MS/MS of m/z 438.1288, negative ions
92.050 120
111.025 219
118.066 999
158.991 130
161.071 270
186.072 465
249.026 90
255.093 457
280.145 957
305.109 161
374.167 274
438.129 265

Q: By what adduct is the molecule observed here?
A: [M-H]-
Q: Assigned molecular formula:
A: C23H22FN3O3S
Q: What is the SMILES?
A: O=C(c1cccc(NS(=O)(=O)c2cccc(F)c2)c1)N1CCN(c2ccccc2)CC1
Q: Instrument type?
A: Orbitrap ID-X
Q: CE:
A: 60% (normalized)
